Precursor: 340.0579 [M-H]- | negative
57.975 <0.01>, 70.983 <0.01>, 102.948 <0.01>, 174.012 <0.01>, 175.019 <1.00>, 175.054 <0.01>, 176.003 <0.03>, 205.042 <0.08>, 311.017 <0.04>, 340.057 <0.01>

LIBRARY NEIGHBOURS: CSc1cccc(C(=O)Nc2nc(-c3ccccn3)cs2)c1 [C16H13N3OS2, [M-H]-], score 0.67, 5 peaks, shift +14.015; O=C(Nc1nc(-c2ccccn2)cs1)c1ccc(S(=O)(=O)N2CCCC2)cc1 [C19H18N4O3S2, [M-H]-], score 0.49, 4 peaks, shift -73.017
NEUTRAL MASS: 341.0657
FORMULA: C17H15N3OS2
GROUPS: amide, thioether, benzene ring, pyridine, thiazole
NAME: 4-(ethylthio)-N-(4-(pyridin-3-yl)thiazol-2-yl)benzamide
SMILES: CCSc1ccc(C(=O)Nc2nc(-c3cccnc3)cs2)cc1
INSTRUMENT: Orbitrap ID-X
COLLISION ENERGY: NCE 45%
